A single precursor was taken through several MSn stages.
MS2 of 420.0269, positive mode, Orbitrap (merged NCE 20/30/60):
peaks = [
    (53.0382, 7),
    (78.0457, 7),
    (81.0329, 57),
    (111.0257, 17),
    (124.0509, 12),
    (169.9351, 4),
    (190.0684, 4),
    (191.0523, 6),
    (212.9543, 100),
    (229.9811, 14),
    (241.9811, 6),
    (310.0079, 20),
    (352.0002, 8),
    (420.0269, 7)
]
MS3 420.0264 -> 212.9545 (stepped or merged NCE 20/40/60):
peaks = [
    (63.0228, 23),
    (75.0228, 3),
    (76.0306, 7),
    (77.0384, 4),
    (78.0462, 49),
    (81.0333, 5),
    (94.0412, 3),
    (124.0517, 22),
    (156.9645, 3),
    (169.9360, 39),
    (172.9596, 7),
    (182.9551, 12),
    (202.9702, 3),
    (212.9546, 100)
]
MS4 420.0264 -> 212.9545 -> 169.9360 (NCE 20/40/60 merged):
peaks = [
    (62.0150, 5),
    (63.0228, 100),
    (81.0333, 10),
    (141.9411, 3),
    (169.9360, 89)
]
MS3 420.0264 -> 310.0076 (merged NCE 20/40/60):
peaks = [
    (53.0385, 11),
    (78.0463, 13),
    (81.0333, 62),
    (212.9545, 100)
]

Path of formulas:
C19H19BrNO3S+ -(C11H13NOS)-> C8H6BrO2+ -(C2H3O)-> C6H3BrO+
C19H19BrNO3S+ -(C6H6S)-> C13H13BrNO3+
{"adduct": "[M+H]+", "formula": "C19H18BrNO3S", "smiles": "COc1ccc(Br)c(C(=O)N(CCc2cccs2)Cc2ccoc2)c1"}
